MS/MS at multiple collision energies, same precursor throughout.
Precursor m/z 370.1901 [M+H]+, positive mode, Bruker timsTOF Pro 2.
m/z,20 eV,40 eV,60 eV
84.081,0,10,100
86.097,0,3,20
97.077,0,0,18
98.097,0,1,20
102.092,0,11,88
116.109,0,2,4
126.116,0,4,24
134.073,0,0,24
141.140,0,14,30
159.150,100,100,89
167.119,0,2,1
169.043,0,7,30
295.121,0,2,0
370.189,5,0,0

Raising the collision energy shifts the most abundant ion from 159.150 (C8H19N2O+) to 84.081 (C5H10N+).
Interpreted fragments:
169.043 C9H10ClO+, 159.150 C8H19N2O+, 141.140 C8H17N2+, 126.116 C7H14N2+, 102.092 C5H12NO+, 98.097 C6H12N+, 97.077 C5H9N2+, 86.097 C5H12N+
What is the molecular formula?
C18H28ClN3O3
In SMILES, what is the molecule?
N1(CC(C)O)CCN(C(=O)NCCc2ccc(OC)cc2Cl)CC1C
